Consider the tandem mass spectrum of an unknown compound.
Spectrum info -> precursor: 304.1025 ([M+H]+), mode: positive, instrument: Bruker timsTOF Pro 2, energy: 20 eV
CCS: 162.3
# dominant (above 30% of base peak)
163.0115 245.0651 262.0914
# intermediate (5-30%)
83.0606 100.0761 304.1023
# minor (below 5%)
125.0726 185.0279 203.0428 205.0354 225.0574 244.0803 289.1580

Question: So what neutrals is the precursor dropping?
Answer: C2H2O (ketene) to 262.0914
Question: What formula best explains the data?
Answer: C11H12F3N5O2
Question: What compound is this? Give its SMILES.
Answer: CC(=O)NC(C)(C)c1noc(-c2[nH]ncc2C(F)(F)F)n1
Question: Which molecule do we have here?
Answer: N-(2-{5-[4-(trifluoromethyl)-1H-pyrazol-5-yl]-1,2,4-oxadiazol-3-yl}propan-2-yl)acetamide
